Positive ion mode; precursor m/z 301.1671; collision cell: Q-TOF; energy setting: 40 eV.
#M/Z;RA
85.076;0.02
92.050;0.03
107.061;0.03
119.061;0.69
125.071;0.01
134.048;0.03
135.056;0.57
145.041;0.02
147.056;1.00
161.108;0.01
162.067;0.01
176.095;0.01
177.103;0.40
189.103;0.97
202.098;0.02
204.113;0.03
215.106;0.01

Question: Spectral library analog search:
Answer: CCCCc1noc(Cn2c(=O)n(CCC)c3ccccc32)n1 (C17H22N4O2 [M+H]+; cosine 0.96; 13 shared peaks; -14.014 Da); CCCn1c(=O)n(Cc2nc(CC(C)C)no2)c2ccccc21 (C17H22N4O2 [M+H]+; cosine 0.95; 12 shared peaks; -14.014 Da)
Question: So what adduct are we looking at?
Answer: [M+H]+
Question: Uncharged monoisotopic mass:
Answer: 300.1586
Question: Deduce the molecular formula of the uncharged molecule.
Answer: C16H20N4O2
Question: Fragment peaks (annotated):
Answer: 189.103 C11H13N2O+, 177.103 C10H13N2O+, 147.056 C8H7N2O+, 135.056 C7H7N2O+, 119.061 C7H7N2+
Question: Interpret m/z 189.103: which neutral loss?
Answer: C5H8N2O
Question: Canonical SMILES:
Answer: CCCc1noc(Cn2c(=O)n(CCC)c3ccccc32)n1
